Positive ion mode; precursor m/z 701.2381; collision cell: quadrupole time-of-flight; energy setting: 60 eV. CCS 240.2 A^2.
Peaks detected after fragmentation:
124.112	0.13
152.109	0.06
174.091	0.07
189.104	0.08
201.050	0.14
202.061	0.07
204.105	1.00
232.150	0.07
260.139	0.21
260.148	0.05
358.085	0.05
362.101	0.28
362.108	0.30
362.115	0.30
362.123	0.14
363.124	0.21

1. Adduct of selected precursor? [2M+Na]+
2. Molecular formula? C15H21N3O4S
3. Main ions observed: 260.139 C14H18N3O2+; 204.105 C9H18NO2S+; 124.112 C8H14N+
4. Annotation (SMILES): N(C)(Cc1nc(-c2ccoc2)no1)C1CCCCC1S(C)(=O)=O
